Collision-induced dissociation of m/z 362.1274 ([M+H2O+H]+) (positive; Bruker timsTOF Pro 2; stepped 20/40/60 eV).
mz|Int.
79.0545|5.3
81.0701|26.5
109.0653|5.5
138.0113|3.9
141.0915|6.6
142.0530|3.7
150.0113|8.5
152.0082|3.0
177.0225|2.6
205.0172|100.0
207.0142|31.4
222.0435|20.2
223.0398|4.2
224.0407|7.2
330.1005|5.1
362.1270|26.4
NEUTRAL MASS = 343.1103
CANDIDATE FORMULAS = C16H17N5O2S (-2.1 ppm), C10H19ClF5N3O2 (+2.8 ppm), C14H16F3N5S (+5.0 ppm), C12H25NO6S2 (-8.1 ppm), C11H14F5N5O2 (+8.1 ppm); 68 CHNOPSFCl formulas within 10 ppm
FORMULA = C16H17N5O2S
FRAGMENTS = 330.1005 C15H16N5O2S+; 222.0435 C8H8N5OS+; 205.0172 C8H5N4OS+; 150.0113 C6H4N3S+; 109.0653 C7H9O+; 81.0701 C6H9+; 79.0545 C6H7+
SMILES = COc1ccc(CNC(=O)CSc2ncnc3c2cnn3C)cc1
